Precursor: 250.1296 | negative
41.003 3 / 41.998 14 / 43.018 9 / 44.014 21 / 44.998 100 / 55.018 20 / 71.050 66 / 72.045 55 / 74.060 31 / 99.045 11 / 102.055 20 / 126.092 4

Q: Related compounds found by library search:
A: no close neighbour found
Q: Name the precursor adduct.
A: [M+HCOO]-
Q: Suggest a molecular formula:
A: C9H19NO4
Q: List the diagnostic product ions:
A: 41.998 = cyanate
Q: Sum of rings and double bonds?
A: 1
Q: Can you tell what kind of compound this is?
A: Fatty Acyls / Fatty amides
Q: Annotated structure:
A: CC(C)(CO)C(O)C(=O)NCCCO
Q: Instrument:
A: Orbitrap ID-X
Q: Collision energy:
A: NCE 60
